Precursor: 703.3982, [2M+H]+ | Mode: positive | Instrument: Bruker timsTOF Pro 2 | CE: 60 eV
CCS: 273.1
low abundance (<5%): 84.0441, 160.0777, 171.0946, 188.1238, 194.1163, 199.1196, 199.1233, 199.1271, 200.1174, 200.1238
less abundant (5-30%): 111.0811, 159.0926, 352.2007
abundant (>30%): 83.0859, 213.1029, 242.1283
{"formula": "C21H25N3O2", "fragments": "213.1029 C13H13N2O+; 159.0926 C10H11N2+; 83.0859 C6H11+", "groups": "amide, benzene ring", "smiles": "C1CCc2cc(-c3noc(C4CN(C(=O)C5CCCCC5)C4)n3)ccc21", "name": "5-(1-cyclohexanecarbonylazetidin-3-yl)-3-(2,3-dihydro-1H-inden-5-yl)-1,2,4-oxadiazole"}
